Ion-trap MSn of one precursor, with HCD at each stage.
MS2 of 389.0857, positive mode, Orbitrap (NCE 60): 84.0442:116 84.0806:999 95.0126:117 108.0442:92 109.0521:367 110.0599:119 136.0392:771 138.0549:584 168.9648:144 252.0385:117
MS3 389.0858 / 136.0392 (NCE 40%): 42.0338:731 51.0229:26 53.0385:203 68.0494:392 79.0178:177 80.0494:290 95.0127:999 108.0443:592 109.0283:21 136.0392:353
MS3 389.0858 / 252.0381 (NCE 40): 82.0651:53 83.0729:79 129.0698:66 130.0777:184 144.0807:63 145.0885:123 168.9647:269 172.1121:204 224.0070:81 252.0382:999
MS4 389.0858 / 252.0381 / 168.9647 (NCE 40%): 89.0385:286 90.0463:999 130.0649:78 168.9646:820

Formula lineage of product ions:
C19H22BrN2O2+, minus C12H16BrN gives C7H6NO2+
C19H22BrN2O2+, minus C7H7NO2 gives C12H15BrN+, minus C5H9N gives C7H6Br+
Q: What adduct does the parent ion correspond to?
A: [M+H]+
Q: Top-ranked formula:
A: C19H21BrN2O2
Q: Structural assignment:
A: Cn1cc(C(=O)N2CCCCC2Cc2ccccc2Br)ccc1=O
